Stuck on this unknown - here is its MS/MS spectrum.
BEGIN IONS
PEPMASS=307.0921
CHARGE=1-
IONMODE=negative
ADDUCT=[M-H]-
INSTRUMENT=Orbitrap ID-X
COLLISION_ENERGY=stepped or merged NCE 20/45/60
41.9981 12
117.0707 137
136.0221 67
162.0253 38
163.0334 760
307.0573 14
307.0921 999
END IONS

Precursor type [M-H]-; M(neutral) = 307.0921 + 1.0073 = 308.0994 Da.
formula_candidates=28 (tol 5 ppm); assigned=C18H16N2OS; error=+3.4 ppm; rdbe=12
Given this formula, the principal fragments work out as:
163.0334 C8H7N2S-, loss of C10H8O
162.0253 C8H6N2S-, loss of C10H9O
136.0221 C7H6NS-, loss of C11H9NO
117.0707 C9H9-, loss of C9H6N2OS
Rough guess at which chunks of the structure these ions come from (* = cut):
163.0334 *Nc1nc2ccc(C)cc2s1
162.0253 *Nc1nc2ccc(C)cc2s1
136.0221 *c1ccc2nc(*)sc2c1
117.0707 *C1CC1c1ccccc1
These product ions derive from Cc1ccc2nc(NC(=O)C3CC3c3ccccc3)sc2c1, molecular formula C18H16N2OS.
